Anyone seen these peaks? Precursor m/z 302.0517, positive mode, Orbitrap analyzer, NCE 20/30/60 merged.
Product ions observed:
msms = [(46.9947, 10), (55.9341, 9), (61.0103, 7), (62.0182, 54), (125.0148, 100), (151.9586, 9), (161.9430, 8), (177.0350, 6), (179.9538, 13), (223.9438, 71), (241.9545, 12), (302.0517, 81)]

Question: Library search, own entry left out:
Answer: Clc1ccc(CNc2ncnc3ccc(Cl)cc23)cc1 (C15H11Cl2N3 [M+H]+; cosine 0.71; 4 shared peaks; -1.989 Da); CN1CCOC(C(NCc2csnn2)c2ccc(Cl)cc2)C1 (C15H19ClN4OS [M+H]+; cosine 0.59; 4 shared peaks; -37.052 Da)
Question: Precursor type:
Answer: [M+H]+
Question: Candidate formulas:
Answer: C15H12ClN3S (+1.3 ppm), C11H13FN3O2PS (-2.0 ppm), C12H13ClFN3OS (-2.5 ppm); 26 CHNOPSFCl formulas within 5 ppm
Question: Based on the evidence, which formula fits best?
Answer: C15H12ClN3S
Question: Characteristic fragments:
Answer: 125.0148 = chlorobenzyl
Question: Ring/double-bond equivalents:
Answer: 11
Question: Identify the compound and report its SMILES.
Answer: Clc1cccc(CSc2ncn(-c3ccccc3)n2)c1
